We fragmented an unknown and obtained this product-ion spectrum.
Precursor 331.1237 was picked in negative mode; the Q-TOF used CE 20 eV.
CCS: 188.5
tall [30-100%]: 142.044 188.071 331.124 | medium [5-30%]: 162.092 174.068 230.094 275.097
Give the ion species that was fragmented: [M-H]-. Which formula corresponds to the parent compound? C16H20N4O2S. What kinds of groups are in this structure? amide; benzene ring. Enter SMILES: CCC(=O)NC(C(=O)Nc1nnc(C(C)C)s1)c1ccccc1.
